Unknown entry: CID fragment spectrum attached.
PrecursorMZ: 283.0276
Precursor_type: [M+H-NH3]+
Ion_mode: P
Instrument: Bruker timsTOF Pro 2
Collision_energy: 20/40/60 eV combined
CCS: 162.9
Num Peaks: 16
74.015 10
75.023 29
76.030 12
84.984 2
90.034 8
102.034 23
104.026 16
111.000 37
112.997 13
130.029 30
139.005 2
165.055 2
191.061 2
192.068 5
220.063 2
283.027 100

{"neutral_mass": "299.0462", "precursor_ion": "C15H8ClN2O2+", "fragments": "130.029 C8H4NO+; 111.000 C6H4Cl+; 102.034 C7H4N+; 76.030 C6H4+; 75.023 C6H3+", "formula": "C15H10ClN3O2", "rdbe": "12", "groups": "amide, benzene ring, aryl chloride", "smiles": "NC(=O)c1ccccc1-c1nc(-c2cccc(Cl)c2)no1"}
